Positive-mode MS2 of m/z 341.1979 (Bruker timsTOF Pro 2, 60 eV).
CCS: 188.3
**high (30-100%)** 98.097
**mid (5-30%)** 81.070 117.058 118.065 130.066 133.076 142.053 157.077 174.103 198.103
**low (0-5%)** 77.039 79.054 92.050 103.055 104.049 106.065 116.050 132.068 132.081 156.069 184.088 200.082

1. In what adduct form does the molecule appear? [M+H]+
2. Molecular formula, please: C19H24N4O2
3. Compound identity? 1-acetamido-N-(5-methyl-1-phenyl-1H-pyrazol-3-yl)cyclohexane-1-carboxamide
4. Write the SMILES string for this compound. CC(=O)NC1(C(=O)Nc2cc(C)n(-c3ccccc3)n2)CCCCC1
